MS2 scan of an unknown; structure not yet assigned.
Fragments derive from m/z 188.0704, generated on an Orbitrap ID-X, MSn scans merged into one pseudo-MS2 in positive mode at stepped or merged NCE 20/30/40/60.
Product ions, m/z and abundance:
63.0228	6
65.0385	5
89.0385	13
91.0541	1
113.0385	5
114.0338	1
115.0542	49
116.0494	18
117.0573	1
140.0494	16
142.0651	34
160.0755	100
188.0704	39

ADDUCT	[M+H]+
NEUTRAL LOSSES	CO (carbon monoxide) to 160.0755; CH2O2 (formic acid (or H2O + CO)) to 142.0651
FORMULA	C11H9NO2
SMILES	Cc1cc(C(=O)O)nc2ccccc12
